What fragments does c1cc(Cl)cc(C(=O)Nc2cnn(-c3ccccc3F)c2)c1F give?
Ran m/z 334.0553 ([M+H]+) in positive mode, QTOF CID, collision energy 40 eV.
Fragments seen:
| Mass | norm. int. | annotation |
| ---: | ---: | ---: |
| 156.9859 | 100 | C7H3ClFO+ |
| 128.9907 | 9 | C6H3ClF+ |
CCS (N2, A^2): 176.8
